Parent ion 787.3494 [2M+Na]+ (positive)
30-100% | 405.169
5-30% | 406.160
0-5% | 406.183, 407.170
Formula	C21H23FN4O2
Instrument	Bruker timsTOF Pro 2
Collision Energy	20 eV
